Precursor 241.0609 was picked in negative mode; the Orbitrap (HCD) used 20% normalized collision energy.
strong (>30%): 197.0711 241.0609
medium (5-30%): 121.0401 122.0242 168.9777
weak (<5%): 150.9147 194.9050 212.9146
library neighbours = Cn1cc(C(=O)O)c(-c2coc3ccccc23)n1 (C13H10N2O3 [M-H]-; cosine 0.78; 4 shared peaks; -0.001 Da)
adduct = [M-H]-
formula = C13H10N2O3
smiles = O=C(O)c1cccc(NC(=O)c2cccnc2)c1
